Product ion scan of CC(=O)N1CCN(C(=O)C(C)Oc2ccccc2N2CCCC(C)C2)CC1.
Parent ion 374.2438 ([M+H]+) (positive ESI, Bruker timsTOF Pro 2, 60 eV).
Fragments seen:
intense, above 30% of base peak	120.0448 [C7H6NO+]	136.0761 [C8H10NO+]	190.1231 [C12H16NO+]
moderate, 5-30%	85.0766 [C4H9N2+]	87.0922 [C4H11N2+]	112.0762 [C6H10NO+]	113.1078 [C6H13N2+]	122.0603 [C7H8NO+]	134.0602 [C8H8NO+]	146.0607 [C9H8NO+]	148.0762 [C9H10NO+]	162.0918 [C10H12NO+]	174.0919 [C11H12NO+]	176.1072 [C11H14NO+]	188.1076 [C12H14NO+]	218.1548 [C14H20NO+]
